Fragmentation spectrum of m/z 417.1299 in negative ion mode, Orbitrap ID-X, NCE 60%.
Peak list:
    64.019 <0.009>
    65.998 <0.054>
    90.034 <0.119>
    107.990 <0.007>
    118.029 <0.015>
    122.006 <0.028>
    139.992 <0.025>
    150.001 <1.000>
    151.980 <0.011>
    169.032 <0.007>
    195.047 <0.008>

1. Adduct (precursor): [M-H]-
2. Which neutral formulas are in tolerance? C13H23Cl2F3N8 (-0.7 ppm), C18H30ClF3OS2 (-1.7 ppm), C12H24ClFN6O7 (-1.7 ppm), C21H26N2O3S2 (-3.1 ppm), C10H23ClF4N6O5 (+4.1 ppm); 102 CHNOPSFCl formulas within 5 ppm
3. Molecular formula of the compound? C21H26N2O3S2
4. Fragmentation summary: 150.001 C7H4NOS-
5. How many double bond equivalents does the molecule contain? 10
6. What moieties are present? ester, benzene ring, thiophene
7. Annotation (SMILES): CCOC(=O)c1c(NC(=S)NCc2ccccc2)sc2c1CC(C)(CC)OC2
